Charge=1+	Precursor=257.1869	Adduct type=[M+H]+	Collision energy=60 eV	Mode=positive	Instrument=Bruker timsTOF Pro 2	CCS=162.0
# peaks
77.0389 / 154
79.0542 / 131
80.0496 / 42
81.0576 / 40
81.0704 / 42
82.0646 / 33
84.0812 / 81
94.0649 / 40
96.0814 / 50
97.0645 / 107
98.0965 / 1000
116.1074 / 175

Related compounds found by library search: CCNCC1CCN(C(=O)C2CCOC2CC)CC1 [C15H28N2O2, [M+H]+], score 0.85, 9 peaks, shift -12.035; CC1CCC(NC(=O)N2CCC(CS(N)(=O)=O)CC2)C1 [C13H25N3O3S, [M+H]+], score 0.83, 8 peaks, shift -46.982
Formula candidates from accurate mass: C13H24N2O3 (+3.6 ppm), C11H21FN6 (-6.0 ppm), C13H24F4 (-7.0 ppm)
Write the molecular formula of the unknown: C13H24N2O3
Major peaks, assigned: 116.1074 C6H14NO+; 98.0965 C6H12N+; 97.0645 C6H9O+; 79.0542 C6H7+; 77.0389 C6H5+
Structure, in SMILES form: NCC1(C(=O)N2CC(C)OC(C)C2)CCOCC1
